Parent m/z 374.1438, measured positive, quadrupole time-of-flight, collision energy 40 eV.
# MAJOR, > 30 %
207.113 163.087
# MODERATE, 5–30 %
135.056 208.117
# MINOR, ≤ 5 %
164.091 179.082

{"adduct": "[M+H]+", "formula": "C15H18F3N5O3", "smiles": "CCn1nc(C(=O)NCc2nc(C(F)(F)F)no2)c2c1C(C)OC(C)C2"}
